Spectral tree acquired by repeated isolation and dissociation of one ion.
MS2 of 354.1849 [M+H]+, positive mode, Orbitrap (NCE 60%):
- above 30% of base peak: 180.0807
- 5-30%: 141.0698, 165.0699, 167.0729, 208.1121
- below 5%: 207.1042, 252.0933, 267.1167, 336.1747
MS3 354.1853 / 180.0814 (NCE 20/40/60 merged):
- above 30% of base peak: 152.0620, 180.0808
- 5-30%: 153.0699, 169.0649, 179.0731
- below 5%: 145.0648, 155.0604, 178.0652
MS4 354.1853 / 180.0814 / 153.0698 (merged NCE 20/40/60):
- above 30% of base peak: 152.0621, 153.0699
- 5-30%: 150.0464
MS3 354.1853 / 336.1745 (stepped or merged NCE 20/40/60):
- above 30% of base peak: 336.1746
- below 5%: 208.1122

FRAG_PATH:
C25H24NO+, minus C12H14O gives C13H10N+, minus CHN gives C12H9+
C25H24NO+, minus H2O gives C25H22N+
FORMULA: C25H23NO
SMILES: OC(c1ccc2ccccc2c1)(c1ccc2ccccc2c1)C1CCCN1
NAME: (R)-DI-2-NAPHTHYLPROLINOL
